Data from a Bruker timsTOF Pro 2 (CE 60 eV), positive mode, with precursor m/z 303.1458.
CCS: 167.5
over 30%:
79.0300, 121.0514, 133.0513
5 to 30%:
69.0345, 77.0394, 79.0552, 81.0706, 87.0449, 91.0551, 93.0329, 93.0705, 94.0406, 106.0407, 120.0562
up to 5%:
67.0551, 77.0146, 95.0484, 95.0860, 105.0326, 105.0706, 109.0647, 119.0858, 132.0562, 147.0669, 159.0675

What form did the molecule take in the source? [M+H]+
Which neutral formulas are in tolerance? C15H18N4O3 (+2.1 ppm), C11H22F3N2O2P (+4.7 ppm), C10H19ClN8O (+4.9 ppm), C10H16F2N8O (-9.9 ppm); 33 CHNOPSFCl formulas within 10 ppm
Proposed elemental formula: C15H18N4O3
Which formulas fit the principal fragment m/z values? 133.0513 C6H5N4+; 121.0514 C5H5N4+; 79.0300 C4H3N2+
Structure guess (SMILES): N#Cc1cncnc1N1CCC(C2CCC(C(=O)O)O2)CC1
